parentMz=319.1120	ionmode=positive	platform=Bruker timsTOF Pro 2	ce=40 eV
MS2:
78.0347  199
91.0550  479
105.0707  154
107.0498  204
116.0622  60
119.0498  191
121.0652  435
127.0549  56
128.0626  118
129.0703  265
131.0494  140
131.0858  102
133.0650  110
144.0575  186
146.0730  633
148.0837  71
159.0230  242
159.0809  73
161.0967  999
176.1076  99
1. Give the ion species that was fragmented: [M+H]+
2. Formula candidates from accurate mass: C11H21F2O6P (+1.1 ppm), C14H23O4PS (-2.3 ppm), C16H18N2O3S (+2.9 ppm); 66 CHNOPSFCl formulas within 10 ppm
3. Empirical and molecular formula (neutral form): C16H18N2O3S
4. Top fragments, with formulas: 161.0967 C11H13O+, 146.0730 C10H10O+, 129.0703 C10H9+, 121.0652 C8H9O+, 91.0550 C7H7+
5. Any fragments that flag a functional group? 91.0550 = benzyl/tropylium
6. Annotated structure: COc1ccc(C(NS(=O)(=O)c2cccnc2)C2CC2)cc1
7. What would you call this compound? N-[cyclopropyl(4-methoxyphenyl)methyl]pyridine-3-sulfonamide
